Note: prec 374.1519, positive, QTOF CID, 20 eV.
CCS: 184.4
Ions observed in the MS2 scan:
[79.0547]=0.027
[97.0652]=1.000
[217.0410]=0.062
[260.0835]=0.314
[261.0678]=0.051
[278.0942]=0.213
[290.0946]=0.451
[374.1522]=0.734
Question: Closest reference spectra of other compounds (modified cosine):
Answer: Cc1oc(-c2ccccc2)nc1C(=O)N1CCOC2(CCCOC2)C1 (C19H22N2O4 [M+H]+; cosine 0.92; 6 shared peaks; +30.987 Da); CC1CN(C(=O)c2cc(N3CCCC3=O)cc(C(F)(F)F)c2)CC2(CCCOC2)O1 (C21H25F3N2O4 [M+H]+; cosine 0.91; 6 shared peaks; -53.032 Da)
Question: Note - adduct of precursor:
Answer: [M+H]+
Question: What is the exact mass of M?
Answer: 373.1438
Question: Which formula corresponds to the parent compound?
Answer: C19H20FN3O4
Question: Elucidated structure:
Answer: O=C(c1ccc(=O)n(-c2ccccc2F)n1)N1CCOC2(CCCOC2)C1
